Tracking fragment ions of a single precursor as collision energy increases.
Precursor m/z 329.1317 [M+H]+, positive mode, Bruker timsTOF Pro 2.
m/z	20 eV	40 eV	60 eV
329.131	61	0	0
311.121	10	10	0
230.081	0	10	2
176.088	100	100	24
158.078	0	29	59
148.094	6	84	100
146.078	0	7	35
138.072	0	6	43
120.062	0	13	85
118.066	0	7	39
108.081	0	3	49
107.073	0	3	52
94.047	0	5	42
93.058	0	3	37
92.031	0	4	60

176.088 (C8H12F2NO+) is most intense at low collision energy but is overtaken by 148.094 (C7H12F2N+) at high collision energy.
FRAGMENTS: 311.121 C15H17F2N2O3+; 176.088 C8H12F2NO+; 158.078 C8H10F2N+; 148.094 C7H12F2N+; 146.078 C7H10F2N+; 138.072 C8H9FN+; 120.062 C5H8F2N+; 118.066 C8H8N+
FORMULA: C15H18F2N2O4
SMILES: O=C(O)c1cc(NC(=O)C2CCN(CC(F)F)CC2)ccc1O
